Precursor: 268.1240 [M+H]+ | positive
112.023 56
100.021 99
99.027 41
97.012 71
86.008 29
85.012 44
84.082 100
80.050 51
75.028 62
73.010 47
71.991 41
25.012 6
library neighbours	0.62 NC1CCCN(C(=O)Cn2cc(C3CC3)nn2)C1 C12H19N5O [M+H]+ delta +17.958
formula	C11H17N5OS
fragments	112.023 C5H6NS+, 100.021 C4H6NS+, 84.082 C5H10N+, 80.050 C5H6N+, 75.028 C3H7S+
name	N-cyclopropyl-2-{[(1-cyclopropyl-1H-1,2,3,4-tetrazol-5-yl)methyl]sulfanyl}propanamide
smiles	CC(SCc1nnnn1C1CC1)C(=O)NC1CC1
instrument	Bruker timsTOF Pro 2
collision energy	60 eV
